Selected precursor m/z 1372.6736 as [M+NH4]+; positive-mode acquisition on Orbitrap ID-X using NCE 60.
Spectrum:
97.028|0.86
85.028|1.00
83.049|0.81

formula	C63H102O31
fragments	97.028 C5H5O2+; 85.028 C4H5O2+; 83.049 C5H7O+
class	Prenol lipids / Terpene glycosides
groups	ester; alcohol; glycoside
smiles	CC1OC(OC2C(O)COC(OC3C(C)OC(OC4C(OC(=O)C56CCC(C)(C)CC5C5=CCC7C8(C)CC(O)C(OC9OC(CO)C(O)C(O)C9O)C(C)(CO)C8C(O)CC7(C)C5(C)CC6)OCC(O)C4O)C(O)C3OC3OCC(O)(CO)C3O)C2O)C(O)C(O)C1O
name	Mi-saponin B
